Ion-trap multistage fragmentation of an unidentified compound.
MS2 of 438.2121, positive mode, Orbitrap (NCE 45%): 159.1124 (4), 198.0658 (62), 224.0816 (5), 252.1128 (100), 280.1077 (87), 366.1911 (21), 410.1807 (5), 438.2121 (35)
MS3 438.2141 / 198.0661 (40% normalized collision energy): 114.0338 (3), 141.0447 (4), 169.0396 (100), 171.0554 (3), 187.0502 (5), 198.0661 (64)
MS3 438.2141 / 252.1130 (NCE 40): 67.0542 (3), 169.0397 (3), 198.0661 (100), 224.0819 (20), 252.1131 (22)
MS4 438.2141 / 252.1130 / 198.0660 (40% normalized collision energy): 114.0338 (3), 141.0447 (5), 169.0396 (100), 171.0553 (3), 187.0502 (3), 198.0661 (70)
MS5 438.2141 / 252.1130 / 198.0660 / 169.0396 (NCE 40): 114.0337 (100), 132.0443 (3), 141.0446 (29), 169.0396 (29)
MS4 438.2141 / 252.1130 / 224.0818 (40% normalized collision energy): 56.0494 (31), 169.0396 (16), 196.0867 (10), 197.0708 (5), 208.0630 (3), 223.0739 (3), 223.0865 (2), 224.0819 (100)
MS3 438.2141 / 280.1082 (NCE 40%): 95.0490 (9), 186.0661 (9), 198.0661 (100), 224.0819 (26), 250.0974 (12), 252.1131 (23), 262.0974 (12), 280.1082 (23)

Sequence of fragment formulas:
C23H28N5O4+, minus C12H20N2O3 gives C11H8N3O+
C23H28N5O4+, minus C8H14N2O3 gives C15H14N3O+, minus C4H6 gives C11H8N3O+, minus CH3N gives C10H5N2O+
C23H28N5O4+, minus C8H14N2O3 gives C15H14N3O+, minus C2H4 gives C13H10N3O+
C23H28N5O4+, minus C7H14N2O2 gives C16H14N3O2+
Q: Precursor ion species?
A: [M+H]+
Q: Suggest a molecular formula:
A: C23H27N5O4
Q: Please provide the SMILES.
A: c1ccc2oc3c(N4CCC(C(=O)N5CCN(C(=O)OCC)CC5)CC4)ncnc3c2c1
